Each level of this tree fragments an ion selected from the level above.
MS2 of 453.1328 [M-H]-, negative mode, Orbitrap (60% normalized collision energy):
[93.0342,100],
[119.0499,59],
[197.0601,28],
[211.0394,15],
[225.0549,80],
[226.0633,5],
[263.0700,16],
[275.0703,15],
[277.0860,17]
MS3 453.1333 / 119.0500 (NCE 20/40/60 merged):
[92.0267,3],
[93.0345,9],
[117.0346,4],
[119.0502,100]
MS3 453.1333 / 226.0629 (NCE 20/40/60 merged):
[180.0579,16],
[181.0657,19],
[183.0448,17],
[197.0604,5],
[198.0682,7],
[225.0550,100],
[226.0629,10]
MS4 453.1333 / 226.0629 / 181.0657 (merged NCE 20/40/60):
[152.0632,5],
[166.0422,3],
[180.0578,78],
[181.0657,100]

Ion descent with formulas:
C28H21O6-, minus C20H14O5 gives C8H7O-
C28H21O6-, minus C14H11O3 gives C14H10O3-, minus CHO2 gives C13H9O-
1. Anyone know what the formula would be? C28H22O6
2. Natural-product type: Shikimates and Phenylpropanoids > Stilbenoids > Oligomeric stibenes
3. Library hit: Epsilon-viniferin
4. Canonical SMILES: Oc1ccc(C=Cc2cc(O)cc3c2C(c2cc(O)cc(O)c2)C(c2ccc(O)cc2)O3)cc1
5. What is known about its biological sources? Vitis vinifera, Gnetum parvifolium, among others
